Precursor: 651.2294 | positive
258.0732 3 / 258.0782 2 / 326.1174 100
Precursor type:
[2M+H]+
Neutral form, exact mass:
325.1096
Empirical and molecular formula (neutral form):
C14H19N3O4S
MS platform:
Bruker timsTOF Pro 2
Which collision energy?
40 eV
Collision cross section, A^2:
244.4
